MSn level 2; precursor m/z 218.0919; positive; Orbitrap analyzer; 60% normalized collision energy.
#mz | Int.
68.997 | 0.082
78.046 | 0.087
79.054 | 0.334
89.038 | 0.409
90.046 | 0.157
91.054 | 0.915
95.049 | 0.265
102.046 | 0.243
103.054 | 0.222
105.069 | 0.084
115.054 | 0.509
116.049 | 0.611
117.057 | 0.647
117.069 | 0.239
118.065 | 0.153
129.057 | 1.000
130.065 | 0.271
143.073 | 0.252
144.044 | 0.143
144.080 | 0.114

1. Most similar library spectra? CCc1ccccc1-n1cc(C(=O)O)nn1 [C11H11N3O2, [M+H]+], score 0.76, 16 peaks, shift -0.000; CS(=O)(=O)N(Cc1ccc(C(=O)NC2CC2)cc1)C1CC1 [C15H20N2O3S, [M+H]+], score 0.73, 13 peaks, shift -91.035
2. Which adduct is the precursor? [M+H]+
3. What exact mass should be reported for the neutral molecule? 217.0851
4. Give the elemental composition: C11H11N3O2
5. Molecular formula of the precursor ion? C11H12N3O2+
6. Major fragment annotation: 105.069 C8H9+, 103.054 C8H7+, 91.054 C7H7+, 90.046 C7H6+, 89.038 C7H5+, 79.054 C6H7+, 78.046 C6H6+
7. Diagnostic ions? 91.054 = benzyl/tropylium
8. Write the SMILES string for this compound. CCc1ccc(-n2cc(C(=O)O)nn2)cc1
9. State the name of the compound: 1-(4-ethylphenyl)-1H-1,2,3-triazole-4-carboxylic acid
